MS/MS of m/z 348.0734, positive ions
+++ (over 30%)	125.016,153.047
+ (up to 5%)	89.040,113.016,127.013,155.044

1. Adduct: [M+H]+
2. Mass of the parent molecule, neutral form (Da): 347.0648
3. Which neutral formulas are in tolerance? C15H17ClF2NO2P (+2.2 ppm), C14H13ClF3N3O2 (+3.7 ppm), C15H14FN5S2 (-3.9 ppm); 96 CHNOPSFCl formulas within 10 ppm
4. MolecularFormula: C14H13ClF3N3O2
5. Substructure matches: amide; benzene ring; trifluoromethyl; aryl chloride
6. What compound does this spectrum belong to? 2-(3-chlorophenyl)-2-methyl-N-{[3-(trifluoromethyl)-1,2,4-oxadiazol-5-yl]methyl}propanamide
7. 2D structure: c1(C(C)(C)C(=O)NCc2nc(C(F)(F)F)no2)cccc(Cl)c1
8. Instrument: Bruker timsTOF Pro 2
9. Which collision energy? stepped 20/40/60 eV
